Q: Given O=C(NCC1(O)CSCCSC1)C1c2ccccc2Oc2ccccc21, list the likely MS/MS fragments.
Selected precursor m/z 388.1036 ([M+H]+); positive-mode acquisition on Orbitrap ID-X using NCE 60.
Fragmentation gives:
strong (>30%): 181.065 [C13H9O+]
medium (5-30%): 85.010 [C4H5S+] 99.026 [C5H7S+] 116.983 [C4H5S2+] 145.014 [C6H9S2+]
weak (<5%): 61.010 [C2H5S+] 104.983 [C3H5S2+] 111.026 [C6H7S+]
